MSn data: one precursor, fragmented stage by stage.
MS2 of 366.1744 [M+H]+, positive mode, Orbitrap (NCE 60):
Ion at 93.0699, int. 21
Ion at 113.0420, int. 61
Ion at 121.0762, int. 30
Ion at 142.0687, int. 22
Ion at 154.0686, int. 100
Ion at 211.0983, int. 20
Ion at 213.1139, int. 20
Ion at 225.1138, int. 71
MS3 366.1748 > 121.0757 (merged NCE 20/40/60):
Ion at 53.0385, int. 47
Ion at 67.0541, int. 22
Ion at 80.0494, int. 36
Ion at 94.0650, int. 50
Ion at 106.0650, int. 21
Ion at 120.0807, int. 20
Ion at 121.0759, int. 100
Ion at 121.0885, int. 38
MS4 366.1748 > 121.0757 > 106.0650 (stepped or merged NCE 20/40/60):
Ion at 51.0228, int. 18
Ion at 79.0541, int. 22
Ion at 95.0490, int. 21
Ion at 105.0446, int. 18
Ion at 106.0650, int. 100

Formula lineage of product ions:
C20H24N5S+ -(C13H15N3S)-> C7H9N2+ -(HN)-> C7H8N+
1. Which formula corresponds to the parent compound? C20H23N5S
2. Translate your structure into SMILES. CC(C)(C)c1csc(CNc2nc(-c3cccnc3)nc3c2CCC3)n1
